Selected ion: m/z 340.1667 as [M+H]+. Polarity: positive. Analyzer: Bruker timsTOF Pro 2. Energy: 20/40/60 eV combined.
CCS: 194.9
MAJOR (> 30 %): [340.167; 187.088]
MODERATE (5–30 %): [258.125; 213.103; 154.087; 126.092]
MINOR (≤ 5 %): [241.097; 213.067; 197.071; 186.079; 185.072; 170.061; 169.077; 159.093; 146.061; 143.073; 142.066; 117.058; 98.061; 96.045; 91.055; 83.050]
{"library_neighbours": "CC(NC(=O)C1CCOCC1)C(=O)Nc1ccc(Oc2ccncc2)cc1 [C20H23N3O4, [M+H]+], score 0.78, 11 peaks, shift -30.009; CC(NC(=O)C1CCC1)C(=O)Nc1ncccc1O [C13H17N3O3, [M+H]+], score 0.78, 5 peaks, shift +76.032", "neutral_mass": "339.1583", "formula": "C19H21N3O3", "smiles": "CC(NC(=O)C1CCC1)C(=O)Nc1cccc(Oc2ccncc2)c1", "name": "2-(cyclobutylformamido)-N-[3-(pyridin-4-yloxy)phenyl]propanamide"}
